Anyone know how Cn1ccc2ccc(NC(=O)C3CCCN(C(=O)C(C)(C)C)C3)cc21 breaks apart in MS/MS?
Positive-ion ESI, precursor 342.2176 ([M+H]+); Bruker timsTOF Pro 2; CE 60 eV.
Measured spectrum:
|m/z|I (%)|
|-----|-----|
|84.081|100|
|112.076|21|
|130.066|16|
|132.069|18|
|147.092|39|
|159.092|33|
|224.119|16|
|240.150|16|
